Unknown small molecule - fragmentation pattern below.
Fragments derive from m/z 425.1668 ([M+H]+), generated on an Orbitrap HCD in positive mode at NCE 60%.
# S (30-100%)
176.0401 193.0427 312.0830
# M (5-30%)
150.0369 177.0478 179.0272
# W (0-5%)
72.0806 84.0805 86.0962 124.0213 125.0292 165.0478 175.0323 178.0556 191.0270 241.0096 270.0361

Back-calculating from [M+H]+, 425.1668 - 1.0073 yields a neutral mass of 424.1595 Da.
Candidates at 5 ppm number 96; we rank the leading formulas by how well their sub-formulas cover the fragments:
C19H28N4O3S2 -1.8 ppm, 100%
C17H30FN2O5PS -0.4 ppm, 98%
C13H29N8O2PS2 +0.6 ppm, 98%
C12H25FN10O2S2 +1.8 ppm, 98%
Fragment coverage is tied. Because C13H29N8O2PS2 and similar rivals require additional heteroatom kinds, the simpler C19H28N4O3S2 is chosen (-1.8 ppm; RDBE 8).
Annotated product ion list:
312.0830 C13H18N3O2S2+, loss of C6H11NO
193.0427 C9H9N2OS+, loss of C10H20N2O2S
179.0272 C8H7N2OS+, loss of C11H22N2O2S
177.0478 C9H9N2S+, loss of C10H20N2O3S
176.0401 C9H8N2S+, loss of C10H21N2O3S
Rough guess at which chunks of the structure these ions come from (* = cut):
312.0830 *Cn1cc(S(=O)(=O)N(C)CCC)cc1-c1nc(C)cs1
177.0478 *Cn1cc(*)cc1-c1nc(C)cs1
176.0401 *Cn1cc(*)cc1-c1nc(C)cs1
On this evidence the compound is N-METHYL-5-(4-METHYL-1,3-THIAZOL-2-YL)-1-[2-OXO-2-(PIPERIDIN-1-YL)ETHYL]-N-PROPYL-1H-PYRROLE-3-SULFONAMIDE (C19H28N4O3S2), SMILES CCCN(C)S(=O)(=O)c1cc(-c2nc(C)cs2)n(CC(=O)N2CCCCC2)c1.
